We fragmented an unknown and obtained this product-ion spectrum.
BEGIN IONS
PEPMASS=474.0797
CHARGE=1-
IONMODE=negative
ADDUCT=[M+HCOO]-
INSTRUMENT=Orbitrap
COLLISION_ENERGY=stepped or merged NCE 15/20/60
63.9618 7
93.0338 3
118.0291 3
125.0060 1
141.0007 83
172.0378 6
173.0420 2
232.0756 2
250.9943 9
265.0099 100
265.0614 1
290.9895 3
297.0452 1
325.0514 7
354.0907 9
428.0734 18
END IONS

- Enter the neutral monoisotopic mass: 429.0817
- Precursor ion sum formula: C21H20N3O6S2-
- What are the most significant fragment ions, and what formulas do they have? 428.0734 C20H18N3O4S2-; 265.0099 C11H9N2O2S2-; 250.9943 C10H7N2O2S2-
- Label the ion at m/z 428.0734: C20H18N3O4S2-
- Observed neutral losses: CH2O2 (formic acid from the adduct) to 428.0734
- What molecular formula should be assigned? C20H19N3O4S2
- Degree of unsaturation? 13
- Which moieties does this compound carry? amide; sulfone; thioether; benzene ring
- Any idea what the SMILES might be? CCOc1ccc(NC(=O)CSc2ccc(S(=O)(=O)c3ccccc3)nn2)cc1
- Identify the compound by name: 2-{[6-(BENZENESULFONYL)PYRIDAZIN-3-YL]SULFANYL}-N-(4-ETHOXYPHENYL)ACETAMIDE
